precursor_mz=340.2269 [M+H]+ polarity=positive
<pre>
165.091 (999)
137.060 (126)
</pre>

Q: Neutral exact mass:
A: 339.2198
Q: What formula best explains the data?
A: C22H29NO2
Q: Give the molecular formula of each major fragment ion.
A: 165.091 C10H13O2+, 137.060 C8H9O2+
Q: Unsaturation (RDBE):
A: 9
Q: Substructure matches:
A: methoxy, secondary amine, benzene ring
Q: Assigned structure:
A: CCOc1ccc(CNCC2(c3ccccc3)CCCC2)cc1OC
Q: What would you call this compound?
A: N-(4-Ethoxy-3-methoxybenzyl)(1-phenylcyclopentyl)methanamine
Q: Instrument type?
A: Orbitrap ID-X
Q: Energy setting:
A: NCE 20
